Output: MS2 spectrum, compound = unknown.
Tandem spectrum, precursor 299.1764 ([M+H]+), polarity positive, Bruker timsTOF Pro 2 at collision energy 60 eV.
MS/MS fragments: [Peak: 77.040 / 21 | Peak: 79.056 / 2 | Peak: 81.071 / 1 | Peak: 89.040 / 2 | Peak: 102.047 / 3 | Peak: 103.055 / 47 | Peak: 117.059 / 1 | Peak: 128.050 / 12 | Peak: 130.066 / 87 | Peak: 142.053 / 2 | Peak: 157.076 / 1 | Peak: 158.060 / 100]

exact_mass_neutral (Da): 298.1681
Assign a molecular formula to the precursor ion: C18H23N2O2+
Peak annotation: 158.060 C10H8NO+; 130.066 C9H8N+; 128.050 C9H6N+; 77.040 C6H5+
Give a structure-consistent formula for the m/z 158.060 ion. C10H8NO+
Fragment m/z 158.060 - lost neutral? C8H15NO
Characteristic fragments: 130.066 = indolylmethyl (quinolinium); 77.040 = phenyl
Based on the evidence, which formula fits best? C18H22N2O2
Ring/double-bond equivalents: 9
Contained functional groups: amide, benzene ring, indole, morpholine
Connectivity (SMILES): Cn1cc(C(=O)N2CCOCC2C2CCC2)c2ccccc21
What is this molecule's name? 3-(3-cyclobutylmorpholine-4-carbonyl)-1-methyl-1H-indole
